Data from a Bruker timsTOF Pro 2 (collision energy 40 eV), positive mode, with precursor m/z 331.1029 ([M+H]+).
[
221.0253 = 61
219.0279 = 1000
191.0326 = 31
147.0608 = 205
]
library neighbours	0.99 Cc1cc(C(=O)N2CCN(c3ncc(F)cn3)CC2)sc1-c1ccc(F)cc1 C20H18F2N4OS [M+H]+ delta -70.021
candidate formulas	C17H21Cl2FO (+0.8 ppm), C10H14F4N4O4 (+1.5 ppm), C16H15FN4OS (+1.7 ppm), C9H19ClN4O7 (+4.2 ppm), C12H17F3O7 (+9.0 ppm); 75 CHNOPSFCl formulas within 10 ppm
formula	C16H15FN4OS
groups	amide, benzene ring, thiophene, aryl fluoride
smiles	Cc1sc(C(=O)NCc2ncnn2C)cc1-c1ccc(F)cc1
name	4-(4-fluorophenyl)-5-methyl-N-[(1-methyl-1H-1,2,4-triazol-5-yl)methyl]thiophene-2-carboxamide
